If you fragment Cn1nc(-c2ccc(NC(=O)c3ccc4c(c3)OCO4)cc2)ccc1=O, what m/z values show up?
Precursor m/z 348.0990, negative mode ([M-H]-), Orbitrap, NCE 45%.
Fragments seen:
Peak|mz|Intensity|Annotation
1|348.098|71|C19H14N3O4-
2|320.103|57|C18H14N3O3-
3|318.088|17|C18H12N3O3-
4|226.062|24|C12H8N3O2-
5|200.082|47|C11H10N3O-
6|121.029|40|C7H5O2-
7|93.034|100|C6H5O-
8|41.998|35|CNO-
